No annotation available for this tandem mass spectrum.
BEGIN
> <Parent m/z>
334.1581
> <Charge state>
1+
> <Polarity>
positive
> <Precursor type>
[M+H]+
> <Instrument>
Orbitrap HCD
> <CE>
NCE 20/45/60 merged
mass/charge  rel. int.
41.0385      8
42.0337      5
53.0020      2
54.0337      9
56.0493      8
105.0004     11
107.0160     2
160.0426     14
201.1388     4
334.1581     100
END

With [M+H]+ as the ion type, we get M = 334.1581 - 1.0073 = 333.1508.
Note: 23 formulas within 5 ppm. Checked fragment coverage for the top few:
C17H23N3O2S -0.8 ppm, 100%
C8H25FN7O2PS -1.2 ppm, 97%
C15H17F2N7 -1.6 ppm, 79%
C14H24FN3O3S -4.3 ppm, 94%
Record: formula C17H23N3O2S; mass accuracy -0.8 ppm; RDBE 8; chosen by fragment support.
Working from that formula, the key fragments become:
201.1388 C13H17N2+, loss of C4H7NO2S
160.0426 C6H10NO2S+, loss of C11H14N2
105.0004 C3H5O2S+, loss of C14H19N3
56.0493 C3H6N+, loss of C14H18N2O2S
54.0337 C3H4N+, loss of C14H20N2O2S
42.0337 C2H4N+, loss of C15H20N2O2S
41.0385 C3H5+, loss of C14H19N3O2S
Assigned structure CC(C)(C)c1nc2ccccc2n1C1CN(S(=O)(=O)C2CC2)C1; molecular formula C17H23N3O2S.
